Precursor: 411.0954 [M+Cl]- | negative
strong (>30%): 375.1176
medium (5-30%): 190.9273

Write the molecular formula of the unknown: C19H21FN2O3S
Can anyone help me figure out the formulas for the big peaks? 375.1176 C19H20FN2O3S-
Proposed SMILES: Cc1ccc(S(=O)(=O)NCC2CC(=O)N(c3ccc(F)cc3)C2)cc1C
Instrument: Orbitrap ID-X
Which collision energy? 20% (normalized)
